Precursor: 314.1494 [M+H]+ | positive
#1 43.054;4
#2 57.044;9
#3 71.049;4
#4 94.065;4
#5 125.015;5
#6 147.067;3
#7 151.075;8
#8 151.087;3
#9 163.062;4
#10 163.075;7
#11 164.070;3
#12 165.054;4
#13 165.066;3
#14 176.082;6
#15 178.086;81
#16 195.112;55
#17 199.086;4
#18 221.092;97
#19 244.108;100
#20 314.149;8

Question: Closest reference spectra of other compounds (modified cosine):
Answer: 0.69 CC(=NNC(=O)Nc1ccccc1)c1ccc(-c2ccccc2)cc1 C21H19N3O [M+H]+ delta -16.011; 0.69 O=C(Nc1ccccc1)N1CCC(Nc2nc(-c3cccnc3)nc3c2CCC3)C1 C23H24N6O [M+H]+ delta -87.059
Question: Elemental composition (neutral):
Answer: C17H19N3O3
Question: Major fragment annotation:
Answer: 221.092 C11H13N2O3+, 195.112 C10H15N2O2+, 178.086 C10H12NO2+, 163.075 C10H11O2+, 57.044 C2H5N2+
Question: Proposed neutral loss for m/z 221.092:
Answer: C6H7N
Question: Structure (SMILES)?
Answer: COc1ccc(C(C)=NNC(=O)Nc2ccccc2)c(OC)c1
Question: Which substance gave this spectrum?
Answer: 1-(2,4-dimethoxyphenyl)ethanone N-phenylsemicarbazone
Question: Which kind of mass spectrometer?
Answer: Orbitrap ID-X
Question: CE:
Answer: NCE 30%
